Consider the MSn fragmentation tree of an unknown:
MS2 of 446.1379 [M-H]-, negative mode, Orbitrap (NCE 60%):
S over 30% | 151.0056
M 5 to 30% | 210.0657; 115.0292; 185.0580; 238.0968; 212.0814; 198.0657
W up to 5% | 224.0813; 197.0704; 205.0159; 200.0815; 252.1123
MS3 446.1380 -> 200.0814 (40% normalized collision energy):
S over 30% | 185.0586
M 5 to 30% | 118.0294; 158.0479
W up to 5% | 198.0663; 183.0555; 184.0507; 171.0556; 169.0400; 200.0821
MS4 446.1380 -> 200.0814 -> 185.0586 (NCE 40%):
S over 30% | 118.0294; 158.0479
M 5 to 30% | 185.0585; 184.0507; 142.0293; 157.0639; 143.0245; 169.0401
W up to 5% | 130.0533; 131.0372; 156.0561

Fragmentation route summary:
C24H21ClN5O2- -(C13H11ClN2O)-> C11H10N3O- -(CH3)-> C10H7N3O-
FORMULA: C24H22ClN5O2
SMILES: COc1ccc(-c2cc(N3CCC(C(=O)Nc4cc(Cl)ccc4C#N)CC3)ncn2)cc1
NAME: N-(5-chloro-2-cyanophenyl)-1-(6-(4-methoxyphenyl)pyrimidin-4-yl)piperidine-4-carboxamide
